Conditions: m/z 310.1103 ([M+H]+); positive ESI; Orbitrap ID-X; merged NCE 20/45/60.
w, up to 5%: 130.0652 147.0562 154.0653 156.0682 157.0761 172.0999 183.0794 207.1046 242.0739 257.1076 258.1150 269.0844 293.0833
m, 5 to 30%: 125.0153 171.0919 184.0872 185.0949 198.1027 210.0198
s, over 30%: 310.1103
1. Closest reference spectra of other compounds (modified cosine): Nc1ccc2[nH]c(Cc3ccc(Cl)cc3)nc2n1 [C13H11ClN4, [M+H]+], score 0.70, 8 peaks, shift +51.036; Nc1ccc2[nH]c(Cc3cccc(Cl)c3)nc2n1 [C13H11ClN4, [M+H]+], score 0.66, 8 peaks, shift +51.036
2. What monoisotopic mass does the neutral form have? 309.1033
3. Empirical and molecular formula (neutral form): C18H16ClN3
4. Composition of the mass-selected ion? C18H17ClN3+
5. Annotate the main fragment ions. 198.1027 C12H12N3+; 184.0872 C11H10N3+; 125.0153 C7H6Cl+
6. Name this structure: 5-(4-chlorophenyl)-2,7-dimethyl-5,6-dihydropyrazolo[1,5-c]quinazoline
7. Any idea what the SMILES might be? Cc1cc2n(n1)C(c1ccc(Cl)cc1)Nc1c(C)cccc1-2
